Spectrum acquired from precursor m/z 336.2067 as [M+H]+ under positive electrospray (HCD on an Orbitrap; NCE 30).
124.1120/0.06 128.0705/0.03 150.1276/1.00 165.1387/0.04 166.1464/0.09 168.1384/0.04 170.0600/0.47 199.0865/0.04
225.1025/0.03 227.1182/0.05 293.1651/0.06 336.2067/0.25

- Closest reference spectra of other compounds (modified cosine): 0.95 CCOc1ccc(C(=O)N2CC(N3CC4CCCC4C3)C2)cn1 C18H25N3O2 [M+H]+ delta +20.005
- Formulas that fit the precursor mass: C13H29N5O3S (+0.9 ppm), C21H25N3O (-1.0 ppm), C14H22FN9 (+3.6 ppm); 9 CHNOPSFCl formulas within 5 ppm
- What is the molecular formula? C21H25N3O
- Peak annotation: 293.1651 C19H21N2O+; 227.1182 C14H15N2O+; 199.0865 C12H11N2O+; 170.0600 C11H8NO+; 166.1464 C10H18N2+; 165.1387 C10H17N2+; 150.1276 C10H16N+; 124.1120 C8H14N+
- Which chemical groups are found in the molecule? amide; tertiary amine; benzene ring; pyridine; pyrrolidine
- Give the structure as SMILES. Cc1ccnc2ccc(C(=O)N3CC(N4CC5CCCC5C4)C3)cc12
